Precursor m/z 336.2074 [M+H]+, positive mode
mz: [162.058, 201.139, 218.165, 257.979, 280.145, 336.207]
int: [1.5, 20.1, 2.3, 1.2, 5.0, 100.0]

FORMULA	C21H25N3O
PRECURSOR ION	C21H26N3O+
FRAGMENTS	280.145 C17H18N3O+, 201.139 C13H17N2+
SMILES	CC(C)Cn1c(C(C)NC(=O)Cc2ccccc2)nc2ccccc21
INSTRUMENT	Orbitrap ID-X
COLLISION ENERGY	NCE 20%
